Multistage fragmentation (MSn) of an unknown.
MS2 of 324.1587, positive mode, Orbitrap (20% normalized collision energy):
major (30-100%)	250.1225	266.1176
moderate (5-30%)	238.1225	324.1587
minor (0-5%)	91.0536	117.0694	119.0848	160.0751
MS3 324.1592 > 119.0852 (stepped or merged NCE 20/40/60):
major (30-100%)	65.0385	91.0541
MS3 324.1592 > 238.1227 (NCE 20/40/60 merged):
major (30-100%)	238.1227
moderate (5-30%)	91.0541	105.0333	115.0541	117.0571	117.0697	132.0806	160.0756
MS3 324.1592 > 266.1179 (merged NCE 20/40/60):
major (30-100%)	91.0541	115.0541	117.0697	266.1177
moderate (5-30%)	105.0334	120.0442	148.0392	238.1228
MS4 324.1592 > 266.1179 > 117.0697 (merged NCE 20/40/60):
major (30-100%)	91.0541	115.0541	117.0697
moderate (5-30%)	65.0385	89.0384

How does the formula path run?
C20H22NO3+ -(C11H11NO3)-> C9H11+
C20H22NO3+ -(C4H6O2)-> C16H16NO+
C20H22NO3+ -(C3H6O)-> C17H16NO2+ -(C8H7NO2)-> C9H9+
What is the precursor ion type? [M+H]+
State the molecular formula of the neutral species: C20H21NO3
Propose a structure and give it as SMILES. O=C(Nc1cccc(C2OCCCO2)c1)C1(c2ccccc2)CC1
